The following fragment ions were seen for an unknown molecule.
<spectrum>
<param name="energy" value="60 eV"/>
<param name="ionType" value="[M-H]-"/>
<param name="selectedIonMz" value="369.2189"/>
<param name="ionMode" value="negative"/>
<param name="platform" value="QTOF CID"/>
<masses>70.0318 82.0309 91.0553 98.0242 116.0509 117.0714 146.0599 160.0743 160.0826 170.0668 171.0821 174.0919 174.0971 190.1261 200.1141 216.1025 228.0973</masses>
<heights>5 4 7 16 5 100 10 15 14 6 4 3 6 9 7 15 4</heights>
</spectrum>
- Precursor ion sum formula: C22H29N2O3-
- Product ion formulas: 216.1025 C13H14NO2-; 171.0821 C12H11O-; 160.0743 C10H10NO-; 146.0599 C9H8NO-; 117.0714 C9H9-; 116.0509 C8H6N-; 98.0242 C4H4NO2-; 91.0553 C7H7-
- Annotation, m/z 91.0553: C7H7-
- Proposed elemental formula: C22H30N2O3
- Please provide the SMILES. C=CC(C)(C)C(=O)N1CCC(O)(CNC(=O)c2cccc3c2CCC3)CC1
